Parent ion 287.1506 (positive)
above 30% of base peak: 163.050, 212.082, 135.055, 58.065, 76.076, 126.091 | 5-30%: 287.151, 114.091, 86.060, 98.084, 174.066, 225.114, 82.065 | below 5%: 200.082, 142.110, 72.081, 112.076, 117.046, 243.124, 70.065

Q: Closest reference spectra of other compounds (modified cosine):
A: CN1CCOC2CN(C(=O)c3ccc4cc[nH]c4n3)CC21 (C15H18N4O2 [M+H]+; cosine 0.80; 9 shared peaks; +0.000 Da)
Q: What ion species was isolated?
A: [M+H]+
Q: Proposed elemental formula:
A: C15H18N4O2
Q: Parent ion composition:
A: C15H19N4O2+
Q: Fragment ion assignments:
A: 212.082 C12H10N3O+; 135.055 C7H7N2O+; 58.065 C3H8N+
Q: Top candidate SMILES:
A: Cc1nc(C(=O)N2CC3OCCN(C)C3C2)ccc1C#N
Q: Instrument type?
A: Orbitrap ID-X
Q: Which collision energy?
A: NCE 30%
